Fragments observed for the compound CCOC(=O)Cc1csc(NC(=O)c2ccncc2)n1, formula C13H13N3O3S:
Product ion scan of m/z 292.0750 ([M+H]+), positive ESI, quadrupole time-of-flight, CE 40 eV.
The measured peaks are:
WEAK (0-5%): 98.990 105.045 221.039
MEDIUM (5-30%): 78.034 79.042 131.061 138.996 159.056 190.043 191.028 192.060 220.054 246.033 264.044
STRONG (30-100%): 80.050 106.029 218.039
